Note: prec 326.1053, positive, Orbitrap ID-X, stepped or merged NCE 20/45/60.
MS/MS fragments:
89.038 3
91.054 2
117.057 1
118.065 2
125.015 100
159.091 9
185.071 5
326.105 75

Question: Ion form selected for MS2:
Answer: [M+H]+
Question: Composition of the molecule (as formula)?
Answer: C18H16ClN3O
Question: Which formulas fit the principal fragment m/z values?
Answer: 185.071 C11H9N2O+; 159.091 C10H11N2+; 125.015 C7H6Cl+
Question: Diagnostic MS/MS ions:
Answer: 125.015 = chlorobenzyl; 91.054 = benzyl/tropylium
Question: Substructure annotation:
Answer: amide; benzene ring; pyrazole; aryl chloride
Question: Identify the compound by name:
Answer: N-[(4-CHLOROPHENYL)METHYL]-3-METHYL-1-PHENYL-1H-PYRAZOLE-5-CARBOXAMIDE
Question: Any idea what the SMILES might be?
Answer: Cc1cc(C(=O)NCc2ccc(Cl)cc2)n(-c2ccccc2)n1
